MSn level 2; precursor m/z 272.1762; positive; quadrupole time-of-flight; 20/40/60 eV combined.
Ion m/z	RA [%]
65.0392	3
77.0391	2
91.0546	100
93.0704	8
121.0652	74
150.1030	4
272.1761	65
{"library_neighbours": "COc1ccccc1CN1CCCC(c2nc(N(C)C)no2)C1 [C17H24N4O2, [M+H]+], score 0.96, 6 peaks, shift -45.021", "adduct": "[M+H]+", "formula": "C16H21N3O", "precursor_ion": "C16H22N3O+", "fragments": "150.1030 C8H12N3+; 121.0652 C8H9O+; 93.0704 C7H9+; 91.0546 C7H7+", "smiles": "O(C)c1ccccc1CN1CCC(c2ccn[nH]2)CC1"}
